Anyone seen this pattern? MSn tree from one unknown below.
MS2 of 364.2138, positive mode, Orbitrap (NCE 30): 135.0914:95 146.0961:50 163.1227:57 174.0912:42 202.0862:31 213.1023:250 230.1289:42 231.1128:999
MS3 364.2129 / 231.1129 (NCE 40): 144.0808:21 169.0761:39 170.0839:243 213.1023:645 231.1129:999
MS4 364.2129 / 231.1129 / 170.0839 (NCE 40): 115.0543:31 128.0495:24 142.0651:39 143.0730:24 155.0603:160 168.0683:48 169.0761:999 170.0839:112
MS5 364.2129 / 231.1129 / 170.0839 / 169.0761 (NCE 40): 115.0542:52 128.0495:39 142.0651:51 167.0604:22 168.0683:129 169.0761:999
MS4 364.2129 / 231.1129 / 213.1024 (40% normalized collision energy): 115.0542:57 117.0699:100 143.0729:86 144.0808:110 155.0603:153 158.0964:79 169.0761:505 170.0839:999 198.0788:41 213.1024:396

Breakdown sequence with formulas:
C21H26N5O+, minus C10H13 gives C11H13N5O+, minus H3N3O gives C11H10N2+, minus H gives C11H9N2+
C21H26N5O+, minus C10H13 gives C11H13N5O+, minus H2O gives C11H11N5+
{"adduct": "[M+H]+", "formula": "C21H25N5O", "smiles": "Cc1cc(C)cc(-n2nc(C(=O)N3CCCCC3c3cn[nH]c3)cc2C)c1"}
